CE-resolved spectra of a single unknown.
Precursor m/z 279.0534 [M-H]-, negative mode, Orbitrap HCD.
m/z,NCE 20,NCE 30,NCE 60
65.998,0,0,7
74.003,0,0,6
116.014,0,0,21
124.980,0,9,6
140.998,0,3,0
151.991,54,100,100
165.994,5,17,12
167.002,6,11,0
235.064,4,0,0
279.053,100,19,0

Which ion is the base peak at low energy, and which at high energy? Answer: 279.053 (C13H12ClN2O3-) and 151.991 (C7H3ClNO-), respectively.
- Assigned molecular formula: C13H13ClN2O3
- Structure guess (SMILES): O=C(O)C1CCN(c2noc3ccc(Cl)cc23)CC1
